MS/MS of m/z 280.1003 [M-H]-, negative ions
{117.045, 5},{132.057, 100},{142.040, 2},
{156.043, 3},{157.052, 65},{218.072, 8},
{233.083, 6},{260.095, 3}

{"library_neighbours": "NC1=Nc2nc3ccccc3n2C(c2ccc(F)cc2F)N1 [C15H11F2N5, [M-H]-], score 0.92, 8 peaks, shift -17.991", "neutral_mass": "281.1077", "formula": "C15H12FN5", "fragments": "218.072 C14H8N3-; 157.052 C8H5N4-; 117.045 C7H5N2-", "smiles": "NC1=Nc2nc3ccccc3n2C(c2ccccc2F)N1", "instrument": "Bruker timsTOF Pro 2", "collision_energy": "40 eV", "ccs": "161.8"}
